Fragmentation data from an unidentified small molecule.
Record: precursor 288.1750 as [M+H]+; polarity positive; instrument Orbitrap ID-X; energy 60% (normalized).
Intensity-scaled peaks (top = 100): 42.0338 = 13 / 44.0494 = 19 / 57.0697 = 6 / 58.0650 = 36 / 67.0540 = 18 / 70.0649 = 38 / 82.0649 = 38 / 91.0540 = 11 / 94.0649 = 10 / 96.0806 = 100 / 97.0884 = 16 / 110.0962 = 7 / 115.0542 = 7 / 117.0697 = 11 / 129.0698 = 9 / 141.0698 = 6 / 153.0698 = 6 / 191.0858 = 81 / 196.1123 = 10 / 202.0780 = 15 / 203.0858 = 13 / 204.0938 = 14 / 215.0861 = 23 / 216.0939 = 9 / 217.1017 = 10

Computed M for [M+H]+: 288.1750 - 1.0073 = 287.1677
Candidates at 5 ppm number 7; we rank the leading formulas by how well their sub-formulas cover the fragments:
C21H21N +1.1 ppm, 100%
C11H19F2N7 +2.5 ppm, 93%
C13H25N3O2S +3.4 ppm, 93%
We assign C21H21N, which fits the MS/MS peaks best (+1.1 ppm; RDBE = 12).
Peak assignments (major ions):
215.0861 C17H11+, loss of C4H11N
191.0858 C15H11+, loss of C6H11N
97.0884 C6H11N+, loss of C15H11
96.0806 C6H10N+, loss of C15H12
82.0649 C5H8N+, loss of C16H14
70.0649 C4H8N+, loss of C17H14
67.0540 C5H7+, loss of C16H15N
58.0650 C3H8N+, loss of C18H14
44.0494 C2H6N+, loss of C19H16
Substructures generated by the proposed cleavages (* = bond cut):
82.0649 *CCN(C)CC*
Identity: Cyproheptadine, C21H21N, structure CN1CCC(=C2c3ccccc3C=Cc3ccccc32)CC1.
Assign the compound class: Benzenoids / Dibenzocycloheptenes
